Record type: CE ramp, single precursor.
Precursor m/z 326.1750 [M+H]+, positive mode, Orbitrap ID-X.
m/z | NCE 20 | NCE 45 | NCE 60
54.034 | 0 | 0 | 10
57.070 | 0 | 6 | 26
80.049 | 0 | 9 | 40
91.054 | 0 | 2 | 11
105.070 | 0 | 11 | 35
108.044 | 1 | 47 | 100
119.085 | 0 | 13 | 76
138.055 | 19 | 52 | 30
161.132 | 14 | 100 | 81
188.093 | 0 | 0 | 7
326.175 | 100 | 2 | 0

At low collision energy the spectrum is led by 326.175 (C20H24NO3+); at high energy, 108.044 (C6H6NO+) takes over.
{"fragments": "161.132 C12H17+; 138.055 C7H8NO2+; 119.085 C9H11+; 108.044 C6H6NO+; 105.070 C8H9+; 91.054 C7H7+; 80.049 C5H6N+; 57.070 C4H9+", "formula": "C20H23NO3", "smiles": "CC(C)Cc1ccc(C(C)C(=O)Nc2ccc3c(c2)OCO3)cc1"}
